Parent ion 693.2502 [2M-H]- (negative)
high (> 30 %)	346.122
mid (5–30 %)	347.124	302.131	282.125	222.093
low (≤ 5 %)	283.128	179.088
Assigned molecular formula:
C17H18FN3O4
Key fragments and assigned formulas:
302.131 C16H17FN3O2-, 282.125 C16H16N3O2-, 222.093 C12H13FNO2-
Give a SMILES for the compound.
O=C(O)Cn1ccc(NC(=O)C2(c3cccc(F)c3)CCOCC2)n1
Instrument:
Bruker timsTOF Pro 2
Energy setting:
40 eV
Collision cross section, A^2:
253.2
